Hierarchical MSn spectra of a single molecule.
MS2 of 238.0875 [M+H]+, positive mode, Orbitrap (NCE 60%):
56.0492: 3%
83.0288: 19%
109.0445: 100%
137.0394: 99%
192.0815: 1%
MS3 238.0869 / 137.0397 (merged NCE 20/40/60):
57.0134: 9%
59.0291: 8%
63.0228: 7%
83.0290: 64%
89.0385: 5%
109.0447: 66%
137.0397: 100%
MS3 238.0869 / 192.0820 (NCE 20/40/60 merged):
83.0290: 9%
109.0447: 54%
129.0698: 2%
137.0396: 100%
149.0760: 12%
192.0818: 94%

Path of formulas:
C12H13FNO3+, minus C4H7NO2 gives C8H6FO+
C12H13FNO3+, minus CH2O2 gives C11H11FNO+
Question: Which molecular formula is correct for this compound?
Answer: C12H12FNO3
Question: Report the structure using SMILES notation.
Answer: Cc1ccc(F)c(C(=O)NC2(C(=O)O)CC2)c1
